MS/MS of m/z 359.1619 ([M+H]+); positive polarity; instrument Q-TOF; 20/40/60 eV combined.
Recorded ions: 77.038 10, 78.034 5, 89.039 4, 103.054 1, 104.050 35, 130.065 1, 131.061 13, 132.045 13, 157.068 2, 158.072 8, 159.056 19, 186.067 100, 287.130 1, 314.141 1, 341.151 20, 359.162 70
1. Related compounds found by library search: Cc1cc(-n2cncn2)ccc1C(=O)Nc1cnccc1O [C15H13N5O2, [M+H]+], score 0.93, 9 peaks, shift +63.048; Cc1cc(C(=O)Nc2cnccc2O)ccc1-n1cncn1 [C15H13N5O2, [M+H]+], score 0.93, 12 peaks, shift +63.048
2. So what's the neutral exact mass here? 358.1542
3. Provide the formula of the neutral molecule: C20H18N6O
4. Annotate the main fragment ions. 341.151 C20H17N6+; 186.067 C10H8N3O+; 104.050 C7H6N+
5. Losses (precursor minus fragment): H2O (water) to 341.151
6. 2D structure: Cc1c[nH]c(-c2ccccc2NC(=O)c2ccc(-n3cncn3)c(C)c2)n1
